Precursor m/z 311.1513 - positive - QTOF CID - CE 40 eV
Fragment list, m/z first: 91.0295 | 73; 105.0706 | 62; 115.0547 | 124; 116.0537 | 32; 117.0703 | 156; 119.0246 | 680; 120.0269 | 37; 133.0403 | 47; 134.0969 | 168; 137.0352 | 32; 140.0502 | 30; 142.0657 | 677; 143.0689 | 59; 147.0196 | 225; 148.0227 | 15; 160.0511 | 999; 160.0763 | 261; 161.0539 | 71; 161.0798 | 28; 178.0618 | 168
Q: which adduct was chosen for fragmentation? [M+H]+
Fragment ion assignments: 160.0763 C10H10NO+; 160.0511 C8H6N3O+; 147.0196 C7H3N2O2+; 142.0657 C10H8N+; 119.0246 C6H3N2O+
Ion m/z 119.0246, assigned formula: C6H3N2O+
What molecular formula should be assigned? C17H18N4O2
Unsaturation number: 11
Structure, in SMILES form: CNC(=O)c1cccc(NC(=O)N2CCc3ccccc3C2)n1
